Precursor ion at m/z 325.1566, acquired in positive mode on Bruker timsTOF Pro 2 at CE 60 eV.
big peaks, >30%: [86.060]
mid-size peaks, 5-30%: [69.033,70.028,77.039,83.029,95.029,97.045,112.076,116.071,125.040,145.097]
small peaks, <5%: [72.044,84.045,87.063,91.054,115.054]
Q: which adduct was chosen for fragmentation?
[M+H]+
What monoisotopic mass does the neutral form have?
324.1485
What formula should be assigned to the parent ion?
C16H22FN2O4+
Product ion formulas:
125.040 C7H6FO+; 116.071 C5H10NO2+; 86.060 C4H8NO+
Fragment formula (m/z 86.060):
C4H8NO+
Loss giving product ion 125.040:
C9H16N2O3
Which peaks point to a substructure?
77.039 = phenyl
MolecularFormula:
C16H21FN2O4
What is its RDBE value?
7
Detected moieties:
amide; benzene ring; morpholine; aryl fluoride
Resolved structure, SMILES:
CNC(=O)C1CN(C(=O)CCCOc2ccccc2F)CCO1
